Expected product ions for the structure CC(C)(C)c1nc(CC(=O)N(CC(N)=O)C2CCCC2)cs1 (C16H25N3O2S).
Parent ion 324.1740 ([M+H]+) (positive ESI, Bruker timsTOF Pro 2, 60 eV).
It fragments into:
m/z & Abundance & label \\
182.0638 & 13.9 & C9H12NOS+ \\
167.0405 & 9.7 & C8H9NOS+ \\
166.0324 & 3.2 & C8H8NOS+ \\
154.0694 & 45.1 & C8H12NS+ \\
152.0171 & 4.4 &  \\
126.0010 & 2.3 & C5H4NOS+ \\
112.0219 & 8.6 &  \\
98.0968 & 10.6 & C6H12N+ \\
98.0062 & 100.0 & C4H4NS+ \\
75.0554 & 2.3 & C2H7N2O+ \\
70.9951 & 29.4 &  \\
69.0701 & 3.9 & C5H9+ \\
CCS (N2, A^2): 176.3
